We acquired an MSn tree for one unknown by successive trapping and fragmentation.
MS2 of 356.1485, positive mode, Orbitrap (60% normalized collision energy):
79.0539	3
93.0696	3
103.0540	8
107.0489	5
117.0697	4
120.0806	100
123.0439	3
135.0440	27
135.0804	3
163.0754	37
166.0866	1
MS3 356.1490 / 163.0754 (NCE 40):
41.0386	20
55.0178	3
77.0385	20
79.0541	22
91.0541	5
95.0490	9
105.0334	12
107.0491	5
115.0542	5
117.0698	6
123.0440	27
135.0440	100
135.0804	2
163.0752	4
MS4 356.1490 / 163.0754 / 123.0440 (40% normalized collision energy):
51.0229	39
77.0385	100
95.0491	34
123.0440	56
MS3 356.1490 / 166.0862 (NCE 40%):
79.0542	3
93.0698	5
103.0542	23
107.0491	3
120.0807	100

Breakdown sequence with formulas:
C20H22NO5+, minus C10H11NO3 gives C10H11O2+, minus C3H4 gives C7H7O2+
C20H22NO5+, minus C11H10O3 gives C9H12NO2+
Question: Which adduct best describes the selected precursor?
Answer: [M+H]+
Question: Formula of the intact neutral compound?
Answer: C20H21NO5
Question: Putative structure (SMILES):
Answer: c1cccc(CC(NC(=O)Cc2ccc3c(c2)OCCCO3)C(=O)O)c1
